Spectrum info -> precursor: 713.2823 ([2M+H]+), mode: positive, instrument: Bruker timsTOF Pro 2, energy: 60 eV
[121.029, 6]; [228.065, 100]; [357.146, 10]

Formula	C19H20N2O5
Smiles	N1(C(=O)c2ccc(NC(=O)c3ccc(C)o3)cc2)CCC(C(=O)O)CC1
